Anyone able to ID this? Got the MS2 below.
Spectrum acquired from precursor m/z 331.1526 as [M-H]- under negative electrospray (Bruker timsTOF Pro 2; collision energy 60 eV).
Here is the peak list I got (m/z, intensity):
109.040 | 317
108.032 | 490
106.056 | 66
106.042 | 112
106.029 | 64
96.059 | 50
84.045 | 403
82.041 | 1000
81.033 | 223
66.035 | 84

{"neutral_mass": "332.1597", "formula": "C15H20N6O3", "rdbe": "9", "smiles": "CCOc1ncccc1NC(=O)N1CCOC(c2nncn2C)C1"}
